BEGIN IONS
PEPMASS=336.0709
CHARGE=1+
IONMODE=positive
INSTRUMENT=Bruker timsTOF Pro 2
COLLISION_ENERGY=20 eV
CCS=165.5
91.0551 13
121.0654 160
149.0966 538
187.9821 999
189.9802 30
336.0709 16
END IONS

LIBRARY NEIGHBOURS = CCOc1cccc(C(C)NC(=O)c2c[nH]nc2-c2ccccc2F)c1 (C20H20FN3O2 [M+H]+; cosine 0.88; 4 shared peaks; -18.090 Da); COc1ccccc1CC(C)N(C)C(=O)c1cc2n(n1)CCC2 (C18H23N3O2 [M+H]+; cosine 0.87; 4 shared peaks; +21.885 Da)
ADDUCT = [M+H]+
FORMULA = C15H18BrN3O
PRECURSOR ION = C15H19BrN3O+
FRAGMENTS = 187.9821 C5H7BrN3+; 149.0966 C10H13O+; 121.0654 C8H9O+
GROUPS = methoxy; benzene ring; pyrimidine; aryl bromide
SMILES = CCC(c1ccccc1OC)N(C)c1ncncc1Br
